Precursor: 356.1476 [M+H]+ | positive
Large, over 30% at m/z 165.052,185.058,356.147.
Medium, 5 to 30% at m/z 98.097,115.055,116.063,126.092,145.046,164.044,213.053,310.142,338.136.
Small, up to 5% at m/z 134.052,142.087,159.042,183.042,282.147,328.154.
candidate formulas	C14H30NO3PS2 (-0.4 ppm), C18H20F3NO3 (+2.2 ppm), C12H23ClFN5O4 (-5.5 ppm); 64 CHNOPSFCl formulas within 10 ppm
formula	C18H20F3NO3
fragments	338.136 C18H19F3NO2+, 310.142 C17H19F3NO+, 213.053 C11H8F3O+, 185.058 C10H8F3+, 183.042 C10H6F3+, 159.042 C8H6F3+, 126.092 C7H12NO+, 98.097 C6H12N+
neutral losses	H2O (water) to 338.136, CH2O2 (formic acid (or H2O + CO)) to 310.142
rdbe	8
smiles	CC1CC(C(=O)O)CN(C(=O)C2(c3cccc(C(F)(F)F)c3)CC2)C1
name	5-methyl-1-{1-[3-(trifluoromethyl)phenyl]cyclopropanecarbonyl}piperidine-3-carboxylic acid
instrument	Bruker timsTOF Pro 2
collision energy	20/40/60 eV combined
ccs	175.0
